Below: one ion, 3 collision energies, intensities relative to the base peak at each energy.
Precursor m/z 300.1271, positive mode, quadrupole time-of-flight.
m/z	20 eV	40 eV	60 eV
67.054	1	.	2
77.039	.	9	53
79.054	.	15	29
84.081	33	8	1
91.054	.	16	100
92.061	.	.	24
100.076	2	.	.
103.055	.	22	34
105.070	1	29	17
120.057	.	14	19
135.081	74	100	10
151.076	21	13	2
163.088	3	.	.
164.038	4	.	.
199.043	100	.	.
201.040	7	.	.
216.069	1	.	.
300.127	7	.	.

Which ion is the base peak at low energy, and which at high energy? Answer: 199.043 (C9H11O3S+) and 91.054 (C7H7+), respectively.
adduct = [M+H]+
fragments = 199.043 C9H11O3S+; 135.081 C9H11O+; 120.057 C8H8O+; 105.070 C8H9+; 103.055 C8H7+; 91.054 C7H7+; 84.081 C5H10N+; 77.039 C6H5+
formula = C14H21NO4S
smiles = COc1cc(C)c(S(=O)(=O)NCC2CCCO2)cc1C
name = 4-methoxy-2,5-dimethyl-N-[(oxolan-2-yl)methyl]benzene-1-sulfonamide
